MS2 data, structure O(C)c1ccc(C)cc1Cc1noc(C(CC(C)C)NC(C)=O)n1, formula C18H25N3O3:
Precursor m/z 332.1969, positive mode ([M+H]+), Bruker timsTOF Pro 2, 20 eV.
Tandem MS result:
86.097 ... 10 C5H12N+
105.071 ... 10 C8H9+
128.108 ... 6 C7H14NO+
135.081 ... 100 C9H11O+
177.103 ... 71 C10H13N2O+
273.161 ... 20 C16H21N2O2+
290.187 ... 5 C16H24N3O2+
332.198 ... 14 C18H26N3O3+
